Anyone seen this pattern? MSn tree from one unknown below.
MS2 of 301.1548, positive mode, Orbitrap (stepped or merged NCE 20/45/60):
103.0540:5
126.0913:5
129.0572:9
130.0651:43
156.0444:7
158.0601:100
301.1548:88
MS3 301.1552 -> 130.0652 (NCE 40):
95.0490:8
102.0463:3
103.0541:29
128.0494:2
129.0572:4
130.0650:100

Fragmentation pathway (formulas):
C17H21N2O3+ -(C8H13NO3)-> C9H8N+
What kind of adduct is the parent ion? [M+H]+
Which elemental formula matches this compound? C17H20N2O3
Give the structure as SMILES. COCC1(O)CCN(C(=O)c2cccc3cnccc23)CC1
